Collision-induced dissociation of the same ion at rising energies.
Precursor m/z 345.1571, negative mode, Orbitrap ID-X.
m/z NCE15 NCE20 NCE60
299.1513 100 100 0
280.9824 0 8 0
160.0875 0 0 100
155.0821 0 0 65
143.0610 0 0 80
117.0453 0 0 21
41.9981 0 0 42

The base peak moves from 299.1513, C16H19N4O2-, at the lowest energy to 160.0875, C9H10N3-, at the highest.
{"adduct": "[M+HCOO]-", "fragments": "299.1513 C16H19N4O2-, 160.0875 C9H10N3-, 155.0821 C7H11N2O2-, 143.0610 C9H7N2-, 117.0453 C7H5N2-, 41.9981 CNO-", "formula": "C16H20N4O2", "smiles": "CC(NC(=O)C1CCN(C)C(=O)C1)c1nc2ccccc2[nH]1"}
